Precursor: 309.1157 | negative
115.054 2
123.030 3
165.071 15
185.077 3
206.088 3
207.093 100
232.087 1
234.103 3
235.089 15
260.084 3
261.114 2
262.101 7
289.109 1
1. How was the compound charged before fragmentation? [M-H]-
2. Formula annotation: C17H15FN4O
3. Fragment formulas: 262.101 C16H12N3O-, 185.077 C13H10F-, 165.071 C13H9-
4. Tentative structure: Cc1ccc(-c2ccc(C(=O)NCc3nnc[nH]3)c(F)c2)cc1
5. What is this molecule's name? 3-fluoro-4'-methyl-N-[(4H-1,2,4-triazol-3-yl)methyl]-[1,1'-biphenyl]-4-carboxamide
6. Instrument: Bruker timsTOF Pro 2
7. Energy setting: 40 eV
8. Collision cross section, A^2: 186.2
